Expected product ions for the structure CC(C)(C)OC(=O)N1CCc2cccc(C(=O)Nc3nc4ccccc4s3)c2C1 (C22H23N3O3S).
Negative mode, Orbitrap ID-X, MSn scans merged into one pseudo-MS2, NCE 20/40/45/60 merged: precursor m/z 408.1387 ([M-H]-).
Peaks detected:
mz,intensity,formula
124.0225,428,
149.0176,999,C7H5N2S-
177.0489,556,
183.0562,25,C11H7N2O-
308.0856,426,C17H14N3OS-
408.1378,212,C22H22N3O3S-
